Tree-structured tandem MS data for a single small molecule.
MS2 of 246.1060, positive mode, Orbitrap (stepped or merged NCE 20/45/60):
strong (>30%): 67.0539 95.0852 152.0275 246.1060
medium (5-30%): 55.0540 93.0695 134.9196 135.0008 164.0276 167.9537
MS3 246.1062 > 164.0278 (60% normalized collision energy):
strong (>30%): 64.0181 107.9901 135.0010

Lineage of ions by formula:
C13H16N3S+ -(C6H10)-> C7H6N3S+
adduct: [M+H-H2O]+
formula: C13H17N3OS
smiles: OC1(CNc2ncnc3sccc23)CCCCC1
